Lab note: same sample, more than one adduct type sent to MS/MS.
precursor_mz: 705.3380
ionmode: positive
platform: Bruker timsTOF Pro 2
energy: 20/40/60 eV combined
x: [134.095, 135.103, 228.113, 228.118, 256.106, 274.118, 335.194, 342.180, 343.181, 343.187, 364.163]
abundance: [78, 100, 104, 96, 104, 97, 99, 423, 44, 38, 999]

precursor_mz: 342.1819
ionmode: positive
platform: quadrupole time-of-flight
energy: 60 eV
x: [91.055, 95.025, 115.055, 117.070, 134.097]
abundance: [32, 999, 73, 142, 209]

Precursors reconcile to 341.1744 from 705.3380 as [2M+Na]+, 341.1746 from 342.1819 as [M+H]+.
1. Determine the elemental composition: C19H23N3O3
2. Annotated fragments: from the [M+H]+ precursor, 134.097 C9H12N+, 117.070 C9H9+, 115.055 C9H7+, 95.025 C4H3N2O+, 91.055 C7H7+
3. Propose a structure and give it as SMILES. N(CC(C)(C(=O)O)c1ccccc1)C(=O)c1ccnn1C1CCCC1
